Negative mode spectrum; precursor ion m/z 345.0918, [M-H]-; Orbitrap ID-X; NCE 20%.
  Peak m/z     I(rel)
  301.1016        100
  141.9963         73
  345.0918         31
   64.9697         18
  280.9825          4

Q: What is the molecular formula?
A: C17H18N2O4S
Q: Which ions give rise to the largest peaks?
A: 301.1016 C16H17N2O2S-; 141.9963 C5H4NO2S-; 64.9697 HO2S-
Q: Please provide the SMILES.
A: O=C(O)c1cncc(S(=O)(=O)N2CCC(Cc3ccccc3)C2)c1
